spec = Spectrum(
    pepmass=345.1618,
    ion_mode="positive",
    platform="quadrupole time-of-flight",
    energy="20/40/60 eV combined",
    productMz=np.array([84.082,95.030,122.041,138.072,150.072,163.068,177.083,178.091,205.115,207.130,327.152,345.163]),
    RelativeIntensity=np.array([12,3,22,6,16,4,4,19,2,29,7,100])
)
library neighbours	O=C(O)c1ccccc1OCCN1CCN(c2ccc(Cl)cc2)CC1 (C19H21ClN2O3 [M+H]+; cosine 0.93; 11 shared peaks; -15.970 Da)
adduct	[M+H]+
candidate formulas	C12H21FN8OS (+0.6 ppm), C19H21FN2O3 (+2.6 ppm), C14H21F5N2O2 (+6.4 ppm), C12H26FN2O6P (+9.5 ppm), C16H23ClF2N4 (-9.9 ppm); 63 CHNOPSFCl formulas within 10 ppm
formula	C19H21FN2O3
fragments	207.130 C12H16FN2+; 178.091 C10H11FN2+; 122.041 C7H5FN+
smiles	O=C(O)c1ccccc1OCCN1CCN(c2ccccc2F)CC1
